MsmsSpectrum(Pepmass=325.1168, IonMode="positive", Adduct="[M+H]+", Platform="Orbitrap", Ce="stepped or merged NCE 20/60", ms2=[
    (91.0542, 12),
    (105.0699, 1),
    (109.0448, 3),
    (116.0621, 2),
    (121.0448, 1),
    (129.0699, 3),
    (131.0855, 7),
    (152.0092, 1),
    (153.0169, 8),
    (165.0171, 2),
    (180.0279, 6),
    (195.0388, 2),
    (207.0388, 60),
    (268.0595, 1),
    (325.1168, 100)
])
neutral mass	324.1096
fragments	207.0388 C10H8FN2S+, 180.0279 C9H7FNS+, 131.0855 C10H11+, 109.0448 C7H6F+, 91.0542 C7H7+
formula	C19H17FN2S
rdbe	12
groups	aniline nitrogen; benzene ring; pyrrolidine; thiazole; aryl fluoride
smiles	Fc1ccc(-c2csc(N3CCC(c4ccccc4)C3)n2)cc1
